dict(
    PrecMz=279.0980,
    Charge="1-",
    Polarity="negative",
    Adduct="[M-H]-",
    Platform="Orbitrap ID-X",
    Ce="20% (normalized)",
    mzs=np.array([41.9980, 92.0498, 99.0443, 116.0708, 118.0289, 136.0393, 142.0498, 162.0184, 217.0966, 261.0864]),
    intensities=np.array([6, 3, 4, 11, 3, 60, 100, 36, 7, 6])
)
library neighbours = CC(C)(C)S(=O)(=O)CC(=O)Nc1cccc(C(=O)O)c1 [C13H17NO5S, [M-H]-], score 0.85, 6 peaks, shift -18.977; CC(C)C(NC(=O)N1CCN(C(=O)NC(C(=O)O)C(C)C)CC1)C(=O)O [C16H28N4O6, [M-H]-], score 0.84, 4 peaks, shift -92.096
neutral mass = 280.1059
formula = C13H16N2O5
diagnostic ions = 41.9980 = cyanate
smiles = CC(C)C(NC(=O)Nc1ccccc1C(=O)O)C(=O)O
